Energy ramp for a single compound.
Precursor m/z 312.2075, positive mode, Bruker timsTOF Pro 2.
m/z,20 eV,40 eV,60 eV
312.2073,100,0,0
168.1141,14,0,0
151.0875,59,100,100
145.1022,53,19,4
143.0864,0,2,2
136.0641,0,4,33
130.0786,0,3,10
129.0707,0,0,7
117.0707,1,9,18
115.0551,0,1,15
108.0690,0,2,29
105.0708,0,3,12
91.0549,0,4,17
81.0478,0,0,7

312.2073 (C19H26N3O+) rules the low-energy spectrum, and 151.0875 (C8H11N2O+) rules the high-energy one.
ADDUCT	[M+H]+
FORMULA	C19H25N3O
SMILES	CC(C)c1cc(C(=O)NCC2CCCc3ccccc32)nn1C
